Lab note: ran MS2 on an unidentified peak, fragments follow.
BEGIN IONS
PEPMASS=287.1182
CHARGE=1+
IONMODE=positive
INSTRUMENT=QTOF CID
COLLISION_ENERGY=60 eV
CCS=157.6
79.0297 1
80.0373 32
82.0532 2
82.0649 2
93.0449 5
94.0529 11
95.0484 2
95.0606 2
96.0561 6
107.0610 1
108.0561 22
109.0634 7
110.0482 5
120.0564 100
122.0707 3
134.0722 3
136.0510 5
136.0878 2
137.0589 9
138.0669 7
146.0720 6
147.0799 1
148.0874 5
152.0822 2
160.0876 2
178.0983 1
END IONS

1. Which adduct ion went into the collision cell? [M+H]+
2. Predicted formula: C11H18N4O3S
3. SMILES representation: COC1CC(CNS(C)(=O)=O)N(c2ccncn2)C1
4. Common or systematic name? N-{[(2R,4R)-4-methoxy-1-(pyrimidin-4-yl)pyrrolidin-2-yl]methyl}methanesulfonamide
